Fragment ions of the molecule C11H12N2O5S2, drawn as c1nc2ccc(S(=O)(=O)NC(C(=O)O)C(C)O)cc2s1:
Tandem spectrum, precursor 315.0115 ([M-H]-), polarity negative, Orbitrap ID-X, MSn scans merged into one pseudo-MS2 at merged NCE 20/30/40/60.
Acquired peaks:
s, >30% at m/z 134.0069 57.9755 197.9687.
m, 5-30% at m/z 106.9962 150.0019 315.0112.
w, <5% at m/z 90.0349 56.9803 124.0226.
